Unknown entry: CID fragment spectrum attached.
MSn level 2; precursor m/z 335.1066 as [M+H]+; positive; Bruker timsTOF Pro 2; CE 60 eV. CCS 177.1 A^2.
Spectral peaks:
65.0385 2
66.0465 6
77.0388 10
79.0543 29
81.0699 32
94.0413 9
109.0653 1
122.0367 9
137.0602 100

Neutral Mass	334.0987
Formula	C16H18N2O4S
Groups	ester; amide; methoxy; furan; thiazole
Smiles	CCc1oc(C(=O)N(c2ncc(C(=O)OC)s2)C2CC2)cc1C
Name	methyl 2-(N-cyclopropyl-5-ethyl-4-methylfuran-2-amido)-1,3-thiazole-5-carboxylate
